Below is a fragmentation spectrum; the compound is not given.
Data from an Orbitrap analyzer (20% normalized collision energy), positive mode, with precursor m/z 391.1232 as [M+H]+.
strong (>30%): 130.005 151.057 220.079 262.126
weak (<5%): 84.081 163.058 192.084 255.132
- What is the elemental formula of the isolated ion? C20H24ClN2O2S+
- Assign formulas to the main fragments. 262.126 C15H20NOS+; 220.079 C12H14NOS+; 192.084 C11H14NS+; 151.057 C9H11S+; 130.005 C5H5ClNO+
- Neutral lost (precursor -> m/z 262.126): C5H4ClNO
- Anything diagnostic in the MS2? 84.081 = tetrahydropyridinium (piperidine type)
- Formula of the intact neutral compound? C20H23ClN2O2S
- Connectivity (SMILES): O=C(N1CCC(Oc2ccncc2Cl)CC1)C1(c2cccs2)CCCC1
